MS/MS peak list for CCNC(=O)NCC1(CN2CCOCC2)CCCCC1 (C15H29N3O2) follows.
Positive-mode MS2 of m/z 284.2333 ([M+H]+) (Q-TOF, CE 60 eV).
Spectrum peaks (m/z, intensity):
• 65.038	0.13
• 67.054	0.72
• 70.065	0.27
• 79.054	0.29
• 81.070	0.51
• 88.076	0.46
• 91.054	0.12
• 95.085	0.16
• 100.076	1.00
• 107.085	0.11
• 109.101	0.37
• 196.170	0.12
Collision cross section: 167.1
